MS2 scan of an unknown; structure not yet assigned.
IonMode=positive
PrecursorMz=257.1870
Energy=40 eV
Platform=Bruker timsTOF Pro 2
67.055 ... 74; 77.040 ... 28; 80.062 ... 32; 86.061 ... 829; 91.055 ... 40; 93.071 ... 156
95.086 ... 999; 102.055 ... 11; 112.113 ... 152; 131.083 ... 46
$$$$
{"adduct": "[M+H]+", "formula": "C13H24N2O3", "smiles": "COC1(C)CC(NC(=O)C2CNCCO2)C1(C)C"}
